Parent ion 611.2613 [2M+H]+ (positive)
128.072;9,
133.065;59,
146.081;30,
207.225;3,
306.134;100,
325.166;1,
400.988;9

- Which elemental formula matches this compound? C16H19NO5
- What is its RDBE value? 8
- Identify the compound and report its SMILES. O=C(O)CC1COCCN1C(=O)C1CCOc2ccccc21
- Give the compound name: 2-[4-(3,4-dihydro-2H-1-benzopyran-4-carbonyl)morpholin-3-yl]acetic acid
- MS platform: Bruker timsTOF Pro 2
- Collision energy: stepped 20/40/60 eV
- Collision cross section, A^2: 221.2
